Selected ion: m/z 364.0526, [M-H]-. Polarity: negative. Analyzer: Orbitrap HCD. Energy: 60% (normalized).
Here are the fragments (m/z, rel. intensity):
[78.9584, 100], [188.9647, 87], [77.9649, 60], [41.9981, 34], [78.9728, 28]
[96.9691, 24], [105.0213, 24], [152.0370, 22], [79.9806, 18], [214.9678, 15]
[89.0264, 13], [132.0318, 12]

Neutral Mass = 365.0601
Precursor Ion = C16H15ClN3O3S-
Fragments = 78.9728 HNO2S-, 77.9649 NO2S-, 41.9981 CNO-
Diagnostic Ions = 41.9981 = cyanate
Formula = C16H16ClN3O3S
Rdbe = 10
Class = Benzenoids > Benzene and substituted derivatives > Benzenesulfonamides
Groups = amide; aniline nitrogen; sulfonamide; benzene ring; aryl chloride
Smiles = CC1Cc2ccccc2N1NC(=O)c1ccc(Cl)c(S(N)(=O)=O)c1
Name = Indapamide
